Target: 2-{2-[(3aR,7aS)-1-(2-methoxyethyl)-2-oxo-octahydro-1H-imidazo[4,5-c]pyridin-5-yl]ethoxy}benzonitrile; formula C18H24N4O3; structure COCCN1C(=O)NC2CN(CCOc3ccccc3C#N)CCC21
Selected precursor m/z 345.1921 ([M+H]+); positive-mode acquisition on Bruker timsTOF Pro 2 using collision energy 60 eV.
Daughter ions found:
mass/charge	Relative
80.051	0.38
91.055	0.22
94.066	0.17
99.056	0.19
108.082	1.00
125.072	0.24
146.061	0.40
166.098	0.28
